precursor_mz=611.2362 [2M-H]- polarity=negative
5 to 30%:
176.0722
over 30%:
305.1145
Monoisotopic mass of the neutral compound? 306.1216. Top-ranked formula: C15H18N2O5. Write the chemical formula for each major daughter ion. 305.1145 C15H17N2O5-, 176.0722 C10H10NO2-. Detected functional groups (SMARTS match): carboxylic acid, amide, lactam, benzene ring. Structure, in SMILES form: C(C(=O)O)N(C)C(=O)COc1ccc(N2CCCC2=O)cc1. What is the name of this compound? 2-{N-methyl-2-[4-(2-oxopyrrolidin-1-yl)phenoxy]acetamido}acetic acid. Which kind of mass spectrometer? Bruker timsTOF Pro 2. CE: 20 eV. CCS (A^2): 227.9.
